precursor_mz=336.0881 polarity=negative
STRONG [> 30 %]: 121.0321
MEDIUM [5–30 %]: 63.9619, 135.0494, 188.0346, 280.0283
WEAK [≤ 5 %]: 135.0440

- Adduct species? [M-H]-
- Which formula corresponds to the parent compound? C14H18F3NO3S
- Fragment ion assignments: 280.0283 C10H9F3NO3S-; 121.0321 C4H9O2S-; 63.9619 O2S-
- Give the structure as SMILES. CC(C)(C)S(=O)(=O)CCNC(=O)c1cccc(C(F)(F)F)c1
- Instrument: Bruker timsTOF Pro 2
- Which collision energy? 40 eV
- Collision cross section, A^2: 185.7
